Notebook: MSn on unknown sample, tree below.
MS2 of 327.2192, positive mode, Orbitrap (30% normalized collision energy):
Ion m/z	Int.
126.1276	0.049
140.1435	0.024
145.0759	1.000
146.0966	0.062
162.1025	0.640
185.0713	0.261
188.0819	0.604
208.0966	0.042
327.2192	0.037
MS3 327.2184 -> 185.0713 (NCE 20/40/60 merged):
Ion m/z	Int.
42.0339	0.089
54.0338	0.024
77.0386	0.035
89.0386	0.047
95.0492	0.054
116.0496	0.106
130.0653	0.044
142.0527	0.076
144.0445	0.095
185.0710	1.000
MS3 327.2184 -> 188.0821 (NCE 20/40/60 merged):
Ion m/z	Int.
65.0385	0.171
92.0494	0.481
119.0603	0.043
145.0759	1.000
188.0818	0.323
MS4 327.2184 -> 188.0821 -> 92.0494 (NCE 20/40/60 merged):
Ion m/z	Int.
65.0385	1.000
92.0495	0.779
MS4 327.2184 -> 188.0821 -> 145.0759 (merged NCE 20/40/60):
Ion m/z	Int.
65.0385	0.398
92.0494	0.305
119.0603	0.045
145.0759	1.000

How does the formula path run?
C19H27N4O+ -(C9H17N)-> C10H10N3O+ -(CHNO)-> C9H9N2+
Question: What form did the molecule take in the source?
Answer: [M+H]+
Question: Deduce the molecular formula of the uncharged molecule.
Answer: C19H26N4O
Question: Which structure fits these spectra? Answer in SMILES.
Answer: CC(NC(=O)NC1CCC2CCCC2C1)c1nc2ccccc2[nH]1
